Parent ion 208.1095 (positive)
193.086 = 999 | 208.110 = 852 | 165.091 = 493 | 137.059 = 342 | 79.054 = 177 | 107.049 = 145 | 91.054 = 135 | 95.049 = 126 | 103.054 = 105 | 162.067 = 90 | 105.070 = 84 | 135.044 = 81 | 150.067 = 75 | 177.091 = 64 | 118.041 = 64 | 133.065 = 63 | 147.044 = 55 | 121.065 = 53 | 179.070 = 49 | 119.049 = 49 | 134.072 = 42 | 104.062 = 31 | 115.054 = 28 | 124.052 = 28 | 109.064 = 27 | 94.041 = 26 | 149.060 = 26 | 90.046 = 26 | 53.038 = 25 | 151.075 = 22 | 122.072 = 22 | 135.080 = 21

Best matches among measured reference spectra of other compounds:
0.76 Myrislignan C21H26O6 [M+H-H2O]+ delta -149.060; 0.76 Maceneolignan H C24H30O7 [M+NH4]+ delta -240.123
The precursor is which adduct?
[M]+
Top-ranked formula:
C12H16O3
Precursor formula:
C12H16O3+
Assigned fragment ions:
193.086 C11H13O3+, 165.091 C10H13O2+, 137.059 C8H9O2+
SMILES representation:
CC=Cc1cc(OC)c(OC)cc1OC
Putative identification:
alpha-Asarone
MS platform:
Orbitrap ID-X
CE:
NCE 20/30/60 merged
